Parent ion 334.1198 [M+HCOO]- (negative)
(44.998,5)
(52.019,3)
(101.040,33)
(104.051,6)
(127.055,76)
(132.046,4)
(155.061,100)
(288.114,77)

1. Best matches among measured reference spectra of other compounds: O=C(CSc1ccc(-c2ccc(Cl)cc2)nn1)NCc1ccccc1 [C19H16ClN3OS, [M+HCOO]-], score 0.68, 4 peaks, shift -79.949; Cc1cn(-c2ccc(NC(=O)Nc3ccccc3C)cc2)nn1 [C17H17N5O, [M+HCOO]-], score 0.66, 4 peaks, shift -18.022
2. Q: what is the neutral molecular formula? C18H15N3O
3. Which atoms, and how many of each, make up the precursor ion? C19H16N3O3-
4. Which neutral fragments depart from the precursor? CH2O2 (formic acid from the adduct) to 288.114
5. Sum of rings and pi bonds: 13
6. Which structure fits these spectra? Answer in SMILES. O=C(NCc1ccccc1)c1cnnc(-c2ccccc2)c1
7. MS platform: Orbitrap ID-X, MSn scans merged into one pseudo-MS2
8. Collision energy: merged NCE 15/20/40/60
